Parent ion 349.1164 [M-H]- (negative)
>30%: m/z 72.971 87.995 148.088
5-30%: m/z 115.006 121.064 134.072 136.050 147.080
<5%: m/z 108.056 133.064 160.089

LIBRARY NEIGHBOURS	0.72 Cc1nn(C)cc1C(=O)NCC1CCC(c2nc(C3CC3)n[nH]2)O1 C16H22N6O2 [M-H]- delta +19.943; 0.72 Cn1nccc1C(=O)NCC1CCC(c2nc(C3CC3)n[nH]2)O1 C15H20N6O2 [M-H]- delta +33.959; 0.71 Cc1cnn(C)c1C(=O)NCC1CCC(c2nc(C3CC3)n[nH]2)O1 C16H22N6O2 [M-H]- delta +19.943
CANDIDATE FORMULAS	C12H19FN4O7 (-0.3 ppm), C12H25ClF2N2O3S (-1.6 ppm), C15H19ClN6O2 (-6.1 ppm), C14H13F3N8 (+6.1 ppm), C13H23F4O4P (-9.5 ppm); 87 CHNOPSFCl formulas within 10 ppm
FORMULA	C15H19ClN6O2
PRECURSOR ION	C15H18ClN6O2-
GROUPS	amide; pyrazole; aryl chloride
SMILES	Cn1ncc(Cl)c1C(=O)NCC1CCC(c2nc(C3CC3)n[nH]2)O1
INSTRUMENT	Bruker timsTOF Pro 2
COLLISION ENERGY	60 eV
CCS	180.3
